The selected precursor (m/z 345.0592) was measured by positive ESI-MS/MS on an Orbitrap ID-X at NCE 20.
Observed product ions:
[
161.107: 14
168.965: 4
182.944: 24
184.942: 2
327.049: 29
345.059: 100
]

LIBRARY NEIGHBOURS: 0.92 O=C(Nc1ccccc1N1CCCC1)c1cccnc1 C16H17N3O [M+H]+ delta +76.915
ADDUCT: [M+H]+
FORMULA: C17H17BrN2O
PRECURSOR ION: C17H18BrN2O+
SMILES: O=C(Nc1ccccc1N1CCCC1)c1ccccc1Br
